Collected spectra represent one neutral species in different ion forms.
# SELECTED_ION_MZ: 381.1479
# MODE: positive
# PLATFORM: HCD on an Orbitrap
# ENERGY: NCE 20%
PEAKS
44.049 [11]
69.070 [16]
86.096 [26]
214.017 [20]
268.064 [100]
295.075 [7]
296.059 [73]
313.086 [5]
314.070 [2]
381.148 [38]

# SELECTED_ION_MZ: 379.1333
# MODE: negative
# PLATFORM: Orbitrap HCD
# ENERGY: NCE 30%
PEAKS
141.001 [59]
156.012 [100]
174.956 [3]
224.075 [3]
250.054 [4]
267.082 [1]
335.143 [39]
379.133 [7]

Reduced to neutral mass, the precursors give 380.1406 from 381.1479 as [M+H]+; 380.1406 from 379.1333 as [M-H]-.
- Formula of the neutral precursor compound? C18H24N2O5S
- Annotated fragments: from the [M+H]+ precursor, 296.059 C13H14NO5S+; 268.064 C12H14NO4S+; 214.017 C8H8NO4S+; 86.096 C5H12N+; 69.070 C5H9+
- Write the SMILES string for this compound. C=CCC(C)NC(=O)C1CCN(S(=O)(=O)c2ccc(C(=O)O)cc2)CC1
